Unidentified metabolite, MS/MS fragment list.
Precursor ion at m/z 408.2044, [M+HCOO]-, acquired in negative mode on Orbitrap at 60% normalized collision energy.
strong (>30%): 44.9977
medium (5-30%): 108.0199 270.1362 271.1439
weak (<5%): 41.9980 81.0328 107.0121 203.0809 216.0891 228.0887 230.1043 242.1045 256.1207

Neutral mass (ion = [M+HCOO]-): 408.2044 - 44.9982 = 363.2062 Da.
Mass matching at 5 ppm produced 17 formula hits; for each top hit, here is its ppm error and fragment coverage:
C21H25N5O +0.8 ppm, 100%
C21H33NS2 +2.1 ppm, 94%
C18H26FN5O2 -2.4 ppm, 100%
Tied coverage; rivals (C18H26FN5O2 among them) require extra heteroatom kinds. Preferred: C21H25N5O, +0.8 ppm, RDBE 12.
Consistent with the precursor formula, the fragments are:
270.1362 C14H16N5O-, loss of C8H10O2
108.0199 C4H2N3O-, loss of C18H24N2O2
Candidate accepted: Cn1cc(C(=O)Nc2cnn(Cc3ccccc3)c2)c(C2CCCCC2)n1, C21H25N5O.
